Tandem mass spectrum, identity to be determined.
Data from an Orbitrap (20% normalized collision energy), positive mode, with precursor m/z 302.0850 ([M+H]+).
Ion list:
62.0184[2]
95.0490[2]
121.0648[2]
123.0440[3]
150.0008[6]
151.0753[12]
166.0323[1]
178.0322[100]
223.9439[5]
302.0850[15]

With [M+H]+ as the ion type, we get M = 302.0850 - 1.0073 = 301.0777.
There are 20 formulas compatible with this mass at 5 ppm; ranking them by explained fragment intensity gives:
C16H15NO3S +1.5 ppm, 96%
C13H16FNO4S -2.3 ppm, 96%
C10H16N5O2PS +5.0 ppm, 96%
C7H17FN5O3PS +1.2 ppm, 92%
C8H17ClFN5O2S +0.6 ppm, 87%
Tie-break: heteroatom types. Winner C16H15NO3S (+1.5 ppm, RDBE 10); runner-up C13H16FNO4S needs more element kinds.
Diagnostic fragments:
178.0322 C9H8NOS+, loss of C7H8O2
151.0753 C9H11O2+, loss of C7H5NOS
150.0008 C7H4NOS+, loss of C9H12O2
123.0440 C7H7O2+, loss of C9H9NOS
These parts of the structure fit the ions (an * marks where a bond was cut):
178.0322 *CCSc1nc2ccccc2o1
151.0753 *CCOc1ccccc1OC
150.0008 *Sc1nc2ccccc2o1
123.0440 *Oc1ccccc1OC
Here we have 2-(2-benzoxazol-2-ylthioethoxy)-1-methoxybenzene, C16H15NO3S, whose SMILES is COc1ccccc1OCCSc1nc2ccccc2o1.
